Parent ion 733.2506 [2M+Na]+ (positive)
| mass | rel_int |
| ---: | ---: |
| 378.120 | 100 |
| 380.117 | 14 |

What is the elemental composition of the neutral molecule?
C16H22ClN3O4
Rings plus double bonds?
7
Which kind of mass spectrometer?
Bruker timsTOF Pro 2
CE:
20 eV
CCS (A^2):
257.9
